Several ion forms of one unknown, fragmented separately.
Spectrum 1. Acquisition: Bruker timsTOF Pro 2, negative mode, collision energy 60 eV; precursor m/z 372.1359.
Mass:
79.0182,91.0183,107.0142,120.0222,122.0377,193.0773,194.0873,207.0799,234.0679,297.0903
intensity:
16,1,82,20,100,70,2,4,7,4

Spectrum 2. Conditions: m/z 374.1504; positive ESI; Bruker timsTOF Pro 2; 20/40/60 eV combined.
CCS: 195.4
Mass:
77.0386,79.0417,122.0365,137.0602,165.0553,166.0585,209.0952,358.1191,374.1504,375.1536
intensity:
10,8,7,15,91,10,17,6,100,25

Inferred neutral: 373.1432 from 372.1359 as [M-H]-, 373.1431 from 374.1504 as [M+H]+
1. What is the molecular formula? C22H19N3O3
2. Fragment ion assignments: from the [M-H]- precursor, 234.0679 C14H8N3O-; 193.0773 C13H9N2-
3. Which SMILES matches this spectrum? COc1ccc(C(=O)Nc2c(-c3ccccc3)nc3ccccn23)cc1OC
